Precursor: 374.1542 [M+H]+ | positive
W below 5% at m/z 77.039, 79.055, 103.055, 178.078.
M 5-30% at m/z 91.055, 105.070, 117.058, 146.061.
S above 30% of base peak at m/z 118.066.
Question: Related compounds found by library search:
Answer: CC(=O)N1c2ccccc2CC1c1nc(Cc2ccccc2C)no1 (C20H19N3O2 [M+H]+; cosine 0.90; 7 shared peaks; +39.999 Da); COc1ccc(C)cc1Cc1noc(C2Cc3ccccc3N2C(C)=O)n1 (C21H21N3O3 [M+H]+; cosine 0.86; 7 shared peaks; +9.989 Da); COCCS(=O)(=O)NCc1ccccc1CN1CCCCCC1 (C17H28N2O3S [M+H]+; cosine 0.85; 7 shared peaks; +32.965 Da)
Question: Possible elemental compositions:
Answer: C15H26ClF2NO5 (+0.4 ppm), C19H23N3O3S (+2.4 ppm), C17H25FNO5P (+4.0 ppm), C13H24N7O2PS (+5.2 ppm), C16H21F2N3O5 (+5.3 ppm); 84 CHNOPSFCl formulas within 10 ppm
Question: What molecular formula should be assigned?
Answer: C19H23N3O3S
Question: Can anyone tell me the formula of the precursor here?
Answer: C19H24N3O3S+
Question: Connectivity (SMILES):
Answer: CN(C)Cc1ccccc1CNS(=O)(=O)c1ccc2c(c1)C(=O)NCC2
Question: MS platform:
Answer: Bruker timsTOF Pro 2
Question: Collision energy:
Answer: 60 eV
Question: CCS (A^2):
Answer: 181.5
